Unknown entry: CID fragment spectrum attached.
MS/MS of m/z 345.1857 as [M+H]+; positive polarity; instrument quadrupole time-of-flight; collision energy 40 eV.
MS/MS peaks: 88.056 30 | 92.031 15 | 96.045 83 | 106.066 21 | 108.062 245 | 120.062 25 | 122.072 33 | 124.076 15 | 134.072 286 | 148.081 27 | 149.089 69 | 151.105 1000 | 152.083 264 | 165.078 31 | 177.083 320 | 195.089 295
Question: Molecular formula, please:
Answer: C14H22F2N6O2
Question: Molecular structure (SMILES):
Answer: O=C(NCc1nnc(C2CCCO2)[nH]1)N1CCN(CC(F)F)CC1
